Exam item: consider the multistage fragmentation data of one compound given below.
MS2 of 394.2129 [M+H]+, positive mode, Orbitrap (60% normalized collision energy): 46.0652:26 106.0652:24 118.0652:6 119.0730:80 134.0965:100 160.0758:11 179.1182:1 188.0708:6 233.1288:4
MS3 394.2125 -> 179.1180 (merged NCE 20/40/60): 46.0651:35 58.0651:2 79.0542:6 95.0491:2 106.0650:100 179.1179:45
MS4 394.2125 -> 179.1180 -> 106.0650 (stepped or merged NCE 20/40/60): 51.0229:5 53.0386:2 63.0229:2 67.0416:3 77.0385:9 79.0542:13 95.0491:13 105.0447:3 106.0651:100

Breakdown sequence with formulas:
C23H28N3O3+ -(C13H13NO2)-> C10H15N2O+ -(C3H7NO)-> C7H8N+
Q: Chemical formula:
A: C23H27N3O3
Q: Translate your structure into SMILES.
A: CCc1ccccc1N1CC(C(=O)Nc2ccc(CC(=O)N(C)C)cc2)CC1=O
Q: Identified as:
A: N-{4-[(dimethylcarbamoyl)methyl]phenyl}-1-(2-ethylphenyl)-5-oxopyrrolidine-3-carboxamide
